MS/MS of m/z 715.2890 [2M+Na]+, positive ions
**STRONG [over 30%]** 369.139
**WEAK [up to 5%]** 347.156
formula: C19H20F2N2O2
instrument: Bruker timsTOF Pro 2
collision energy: 40 eV
ccs: 259.9
